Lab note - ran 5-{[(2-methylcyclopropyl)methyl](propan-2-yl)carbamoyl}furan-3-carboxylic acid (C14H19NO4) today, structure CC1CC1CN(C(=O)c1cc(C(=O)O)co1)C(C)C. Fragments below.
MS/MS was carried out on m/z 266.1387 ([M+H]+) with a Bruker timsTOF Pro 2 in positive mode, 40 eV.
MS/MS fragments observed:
mz,intensity
92.998,122
95.014,24
111.008,27
120.993,114
139.003,999
156.030,50
